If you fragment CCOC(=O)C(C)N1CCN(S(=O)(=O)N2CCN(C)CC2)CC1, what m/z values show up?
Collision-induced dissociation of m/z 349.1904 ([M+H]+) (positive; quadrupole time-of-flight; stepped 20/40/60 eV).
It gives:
m/z | I | Annotation
--- | --- | ---
349.191 | 67.6 | C14H29N4O4S+
249.091 | 44.7 | C9H17N2O4S+
185.130 | 22.4 | C9H17N2O2+
163.055 | 100.0 | 
113.109 | 10.2 | C6H13N2+
111.093 | 7.0 | C6H11N2+
99.093 | 30.7 | C5H11N2+
97.077 | 11.9 | C5H9N2+
CCS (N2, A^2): 182.6
